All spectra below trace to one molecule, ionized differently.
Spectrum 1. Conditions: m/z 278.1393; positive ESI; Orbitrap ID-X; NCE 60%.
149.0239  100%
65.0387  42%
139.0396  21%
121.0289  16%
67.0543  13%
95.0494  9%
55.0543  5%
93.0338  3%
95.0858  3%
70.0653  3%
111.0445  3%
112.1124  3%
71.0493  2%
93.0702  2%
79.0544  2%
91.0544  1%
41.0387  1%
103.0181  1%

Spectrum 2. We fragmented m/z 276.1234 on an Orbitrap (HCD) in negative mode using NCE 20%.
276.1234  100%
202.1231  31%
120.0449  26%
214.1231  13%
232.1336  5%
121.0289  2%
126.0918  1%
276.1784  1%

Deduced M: 277.1320 from 278.1393 as [M+H]+, 277.1307 from 276.1234 as [M-H]-.
Question: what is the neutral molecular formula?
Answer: C15H19NO4
Question: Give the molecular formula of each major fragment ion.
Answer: from the [M+H]+ precursor, 149.0239 C8H5O3+, 121.0289 C7H5O2+, 95.0494 C6H7O+, 67.0543 C5H7+, 65.0387 C5H5+
Question: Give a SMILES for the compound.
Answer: O=C(O)c1ccc(C(=O)N2CCCC2CCCO)cc1
